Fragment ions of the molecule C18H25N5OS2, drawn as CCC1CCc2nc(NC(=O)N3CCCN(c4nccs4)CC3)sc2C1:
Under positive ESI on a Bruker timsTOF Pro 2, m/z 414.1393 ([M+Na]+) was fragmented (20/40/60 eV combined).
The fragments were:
<productMz>109.0393 109.0414 118.0662 165.0086 190.0896 206.0729 207.0666 208.0676 216.0644 234.0801 359.1338 360.1442 414.1337</productMz>
<RelativeIntensity>6 3 3 3 4 100 5 4 5 4 5 5 57</RelativeIntensity>
<assignment>"" "" "" "" "" "C8H13N3NaS+" "" "" "" "" "" "" ""</assignment>
